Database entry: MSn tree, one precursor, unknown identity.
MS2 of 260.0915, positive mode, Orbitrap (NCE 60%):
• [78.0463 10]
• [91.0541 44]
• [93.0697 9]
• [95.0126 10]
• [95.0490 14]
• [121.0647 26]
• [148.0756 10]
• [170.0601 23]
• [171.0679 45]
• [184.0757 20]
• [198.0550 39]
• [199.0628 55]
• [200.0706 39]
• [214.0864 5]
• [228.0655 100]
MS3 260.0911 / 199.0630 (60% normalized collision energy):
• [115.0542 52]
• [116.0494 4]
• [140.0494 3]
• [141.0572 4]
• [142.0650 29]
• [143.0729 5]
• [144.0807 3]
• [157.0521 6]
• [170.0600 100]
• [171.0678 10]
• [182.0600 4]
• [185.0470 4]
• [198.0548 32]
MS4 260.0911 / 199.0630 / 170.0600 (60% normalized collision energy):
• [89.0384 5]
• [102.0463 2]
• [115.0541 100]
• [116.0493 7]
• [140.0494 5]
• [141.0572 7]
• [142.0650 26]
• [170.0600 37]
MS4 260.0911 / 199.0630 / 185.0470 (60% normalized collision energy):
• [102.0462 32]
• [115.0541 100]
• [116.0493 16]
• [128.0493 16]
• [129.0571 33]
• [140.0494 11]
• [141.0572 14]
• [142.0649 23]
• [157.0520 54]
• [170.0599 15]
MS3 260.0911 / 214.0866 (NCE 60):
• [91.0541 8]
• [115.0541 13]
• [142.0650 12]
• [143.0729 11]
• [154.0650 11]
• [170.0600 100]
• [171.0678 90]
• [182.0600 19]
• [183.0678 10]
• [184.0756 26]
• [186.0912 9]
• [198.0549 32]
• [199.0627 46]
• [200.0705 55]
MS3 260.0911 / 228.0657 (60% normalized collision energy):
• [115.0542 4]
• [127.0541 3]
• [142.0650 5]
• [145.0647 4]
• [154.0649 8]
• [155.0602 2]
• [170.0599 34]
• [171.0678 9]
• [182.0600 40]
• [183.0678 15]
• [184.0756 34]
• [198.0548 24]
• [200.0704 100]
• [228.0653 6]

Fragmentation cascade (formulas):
C14H14NO4+, minus C2H5O2 gives C12H9NO2+, minus CHO gives C11H8NO+
C14H14NO4+, minus C2H5O2 gives C12H9NO2+, minus CH2 gives C11H7NO2+
C14H14NO4+, minus CH2O2 gives C13H12NO2+
C14H14NO4+, minus CH4O gives C13H10NO3+
ADDUCT	[M+H]+
FORMULA	C14H13NO4
SMILES	COc1ccc(C)cc1-n1cc(C(=O)O)ccc1=O
